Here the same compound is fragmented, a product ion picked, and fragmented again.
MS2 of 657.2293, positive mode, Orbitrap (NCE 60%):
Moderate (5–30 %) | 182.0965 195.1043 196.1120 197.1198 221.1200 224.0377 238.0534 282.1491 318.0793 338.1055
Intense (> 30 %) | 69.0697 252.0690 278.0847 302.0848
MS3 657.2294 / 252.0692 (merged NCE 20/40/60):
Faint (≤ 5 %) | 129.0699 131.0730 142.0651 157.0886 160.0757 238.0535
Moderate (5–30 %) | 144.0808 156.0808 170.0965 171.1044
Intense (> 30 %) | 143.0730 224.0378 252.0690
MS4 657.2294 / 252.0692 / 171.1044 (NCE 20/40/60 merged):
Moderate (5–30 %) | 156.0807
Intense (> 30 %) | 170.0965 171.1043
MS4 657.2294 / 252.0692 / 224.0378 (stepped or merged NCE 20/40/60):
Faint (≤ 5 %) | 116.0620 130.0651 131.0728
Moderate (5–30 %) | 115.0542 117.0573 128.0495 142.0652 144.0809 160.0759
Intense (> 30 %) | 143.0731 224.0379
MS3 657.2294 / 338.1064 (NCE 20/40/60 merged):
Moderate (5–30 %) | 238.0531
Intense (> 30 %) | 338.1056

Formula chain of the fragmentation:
C33H41N2O8S2+, minus C21H27NO5S gives C12H14NO3S+, minus HO3S gives C12H13N+
C33H41N2O8S2+, minus C21H27NO5S gives C12H14NO3S+, minus C2H4 gives C10H10NO3S+
C33H41N2O8S2+, minus C17H21NO3S gives C16H20NO5S+
In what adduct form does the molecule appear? [M]+. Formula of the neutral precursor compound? C33H41N2O8S2+. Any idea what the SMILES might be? CCN1C(=CC=CC=CC2=[N+](CCCCCC(=O)O)c3ccc(S(=O)(=O)O)cc3C2(C)C)C(C)(C)c2cc(S(=O)(=O)O)ccc21.
